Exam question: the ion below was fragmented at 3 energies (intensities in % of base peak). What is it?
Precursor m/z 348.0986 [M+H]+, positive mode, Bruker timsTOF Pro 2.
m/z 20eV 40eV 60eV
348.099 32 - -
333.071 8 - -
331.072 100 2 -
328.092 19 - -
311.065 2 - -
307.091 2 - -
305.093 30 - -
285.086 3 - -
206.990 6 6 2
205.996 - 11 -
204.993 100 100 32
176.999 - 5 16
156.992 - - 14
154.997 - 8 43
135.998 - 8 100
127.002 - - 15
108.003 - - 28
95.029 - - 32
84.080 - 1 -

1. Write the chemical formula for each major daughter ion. 331.072 C14H14F3N2O2S+; 328.092 C14H16F2N3O2S+; 305.093 C13H16F3N2OS+; 204.993 C8H4F3OS+; 176.999 C7H4F3S+
2. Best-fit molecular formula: C14H16F3N3O2S
3. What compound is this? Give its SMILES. NC(=O)N1CCCN(C(=O)c2ccccc2SC(F)(F)F)CC1
